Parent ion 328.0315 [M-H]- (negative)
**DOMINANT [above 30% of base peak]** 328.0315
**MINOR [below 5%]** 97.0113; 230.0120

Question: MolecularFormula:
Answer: C16H12ClN3OS
Question: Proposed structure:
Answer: Cc1ccc(C(=O)Nc2cnc(-c3cccc(Cl)c3)nc2)s1
Question: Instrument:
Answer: Orbitrap ID-X
Question: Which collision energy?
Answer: NCE 20
